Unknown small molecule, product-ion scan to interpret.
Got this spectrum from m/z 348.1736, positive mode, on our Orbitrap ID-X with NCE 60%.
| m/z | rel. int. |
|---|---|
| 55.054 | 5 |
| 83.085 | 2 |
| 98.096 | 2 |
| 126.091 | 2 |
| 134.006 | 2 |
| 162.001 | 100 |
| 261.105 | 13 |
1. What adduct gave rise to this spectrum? [M+H]+
2. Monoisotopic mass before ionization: 347.1667
3. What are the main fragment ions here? 261.105 C14H17N2OS+; 162.001 C8H4NOS+; 55.054 C4H7+
4. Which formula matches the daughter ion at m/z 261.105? C14H17N2OS+
5. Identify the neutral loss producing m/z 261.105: C4H9NO
6. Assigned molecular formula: C18H25N3O2S
7. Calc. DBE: 8
8. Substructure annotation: amide, aniline nitrogen, benzene ring
9. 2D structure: CC(C)C(=O)NC(=S)Nc1ccc(C(=O)N2CCCCCC2)cc1
10. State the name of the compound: N-[4-(1-azepanylcarbonyl)phenyl]-N'-isobutyrylthiourea
